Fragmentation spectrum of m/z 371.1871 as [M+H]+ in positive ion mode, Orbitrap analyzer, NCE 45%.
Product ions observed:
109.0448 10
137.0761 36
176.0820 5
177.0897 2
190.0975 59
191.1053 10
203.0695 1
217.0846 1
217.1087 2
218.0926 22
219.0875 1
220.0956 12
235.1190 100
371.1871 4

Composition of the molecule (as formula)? C20H23FN4O2. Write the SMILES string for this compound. Cc1nc2c(c(C)c1CC(=O)NC(C)(C)c1ccc(F)cc1)c(=O)[nH]n2C.
